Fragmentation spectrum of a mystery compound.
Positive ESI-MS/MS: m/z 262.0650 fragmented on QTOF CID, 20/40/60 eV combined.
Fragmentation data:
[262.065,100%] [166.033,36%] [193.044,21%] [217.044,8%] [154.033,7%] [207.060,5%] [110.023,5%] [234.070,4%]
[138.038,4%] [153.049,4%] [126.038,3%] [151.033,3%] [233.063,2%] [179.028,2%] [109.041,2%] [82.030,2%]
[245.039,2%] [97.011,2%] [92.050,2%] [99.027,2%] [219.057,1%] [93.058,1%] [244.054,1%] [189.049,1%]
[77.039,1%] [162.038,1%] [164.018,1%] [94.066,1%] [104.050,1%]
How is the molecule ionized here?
[M+H]+
Which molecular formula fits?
C12H11N3O2S
Does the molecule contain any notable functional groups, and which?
thiophene; pyrimidine
Output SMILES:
Cc1sc2nc(Cc3ccon3)[nH]c(=O)c2c1C
